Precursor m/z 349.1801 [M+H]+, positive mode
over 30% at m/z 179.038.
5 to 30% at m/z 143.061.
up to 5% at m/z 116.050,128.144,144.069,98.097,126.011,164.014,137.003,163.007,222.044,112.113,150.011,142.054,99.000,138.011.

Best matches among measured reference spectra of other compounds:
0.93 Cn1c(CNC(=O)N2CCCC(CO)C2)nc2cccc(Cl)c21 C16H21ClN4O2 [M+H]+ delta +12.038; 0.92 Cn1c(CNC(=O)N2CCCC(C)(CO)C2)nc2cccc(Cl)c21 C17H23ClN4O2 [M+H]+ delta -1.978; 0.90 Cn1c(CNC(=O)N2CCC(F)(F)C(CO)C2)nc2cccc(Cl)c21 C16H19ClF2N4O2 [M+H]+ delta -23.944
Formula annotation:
C18H25ClN4O
Identify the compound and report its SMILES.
CC1CCN(C(=O)NCc2nc3cccc(Cl)c3n2C)CC1(C)C
Compound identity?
N-[(7-chloro-1-methyl-1H-1,3-benzodiazol-2-yl)methyl]-3,3,4-trimethylpiperidine-1-carboxamide
Instrument:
Bruker timsTOF Pro 2
CE:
60 eV
Collision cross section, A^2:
187.6
